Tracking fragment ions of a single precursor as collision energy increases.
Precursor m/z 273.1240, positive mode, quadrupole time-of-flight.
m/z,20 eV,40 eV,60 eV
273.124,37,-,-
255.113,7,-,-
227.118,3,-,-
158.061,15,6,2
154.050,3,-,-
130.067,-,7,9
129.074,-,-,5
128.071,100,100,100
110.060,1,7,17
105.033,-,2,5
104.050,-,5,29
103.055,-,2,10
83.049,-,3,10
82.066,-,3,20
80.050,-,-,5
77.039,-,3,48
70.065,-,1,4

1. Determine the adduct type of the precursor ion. [M+H]+
2. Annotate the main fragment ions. 158.061 C10H8NO+, 128.071 C6H10NO2+, 110.060 C6H8NO+, 83.049 C5H7O+, 82.066 C5H8N+, 77.039 C6H5+
3. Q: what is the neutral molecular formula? C15H16N2O3
4. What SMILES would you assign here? O=C(O)C1CCN(Cc2cc(-c3ccccc3)no2)C1
5. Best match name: 1-[(3-phenyl-1,2-oxazol-5-yl)methyl]pyrrolidine-3-carboxylic acid
